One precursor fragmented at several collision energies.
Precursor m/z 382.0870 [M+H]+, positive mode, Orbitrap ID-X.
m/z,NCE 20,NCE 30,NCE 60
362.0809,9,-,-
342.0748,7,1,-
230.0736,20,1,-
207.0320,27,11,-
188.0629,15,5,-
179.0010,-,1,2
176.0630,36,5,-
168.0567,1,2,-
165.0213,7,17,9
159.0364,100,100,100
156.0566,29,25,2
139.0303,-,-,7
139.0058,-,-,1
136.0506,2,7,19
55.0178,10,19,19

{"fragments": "207.0320 C10H8ClN2O+; 188.0629 C7H8F2N3O+; 176.0630 C6H8F2N3O+; 165.0213 C8H6ClN2+; 159.0364 C6H5F2N2O+; 156.0566 C6H7FN3O+; 136.0506 C6H6N3O+; 55.0178 C3H3O+", "formula": "C16H14ClF2N5O2", "smiles": "Cn1cc(C(=O)NCCc2nc(-c3ccc(Cl)cc3)no2)c(C(F)F)n1"}
